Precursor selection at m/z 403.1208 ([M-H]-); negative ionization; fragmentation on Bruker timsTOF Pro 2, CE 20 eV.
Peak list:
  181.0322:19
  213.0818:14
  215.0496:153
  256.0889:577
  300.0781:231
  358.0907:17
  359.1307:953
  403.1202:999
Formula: C22H17FN4O3
Smiles: O=C(O)C1CCC(c2nc3cc(F)ccc3c3nc(=O)c(-c4ccccc4)nn23)C1
Name: 3-{9-fluoro-2-oxo-3-phenyl-2H-[1,2,4]triazino[2,3-c]quinazolin-6-yl}cyclopentane-1-carboxylic acid
